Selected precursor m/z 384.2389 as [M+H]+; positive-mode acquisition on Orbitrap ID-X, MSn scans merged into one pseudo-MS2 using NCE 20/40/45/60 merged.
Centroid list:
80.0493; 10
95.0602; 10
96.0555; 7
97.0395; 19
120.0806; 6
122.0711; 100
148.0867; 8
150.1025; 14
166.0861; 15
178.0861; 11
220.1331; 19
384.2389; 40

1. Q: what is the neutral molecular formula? C21H29N5O2
2. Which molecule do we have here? Tandospirone
3. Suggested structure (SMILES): O=C1C2C3CCC(C3)C2C(=O)N1CCCCN1CCN(c2ncccn2)CC1
